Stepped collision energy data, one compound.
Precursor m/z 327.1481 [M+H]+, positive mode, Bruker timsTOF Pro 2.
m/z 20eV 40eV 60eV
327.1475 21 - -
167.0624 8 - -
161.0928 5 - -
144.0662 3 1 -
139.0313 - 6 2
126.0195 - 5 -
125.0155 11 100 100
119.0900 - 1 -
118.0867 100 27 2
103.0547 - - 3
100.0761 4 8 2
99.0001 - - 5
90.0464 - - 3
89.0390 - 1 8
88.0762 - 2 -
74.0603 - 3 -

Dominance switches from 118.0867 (C5H12NO2+) to 125.0155 (C7H6Cl+) across the collision energy range.
formula: C16H23ClN2O3
smiles: c1(Cl)ccccc1C(NC(=O)N1CCOC(CO)C1)C(C)C
